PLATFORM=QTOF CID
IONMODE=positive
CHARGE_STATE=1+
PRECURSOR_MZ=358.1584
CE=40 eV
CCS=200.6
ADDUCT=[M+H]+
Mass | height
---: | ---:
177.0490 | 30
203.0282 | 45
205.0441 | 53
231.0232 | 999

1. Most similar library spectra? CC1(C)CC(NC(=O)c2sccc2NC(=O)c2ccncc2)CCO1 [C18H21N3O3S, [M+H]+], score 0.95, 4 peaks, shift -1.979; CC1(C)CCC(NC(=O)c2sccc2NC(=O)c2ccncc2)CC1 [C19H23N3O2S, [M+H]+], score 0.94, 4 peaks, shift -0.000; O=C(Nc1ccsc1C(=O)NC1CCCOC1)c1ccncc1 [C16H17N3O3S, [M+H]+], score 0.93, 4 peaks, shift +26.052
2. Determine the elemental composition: C19H23N3O2S
3. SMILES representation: CCC1CCC(NC(=O)c2sccc2NC(=O)c2ccncc2)CC1
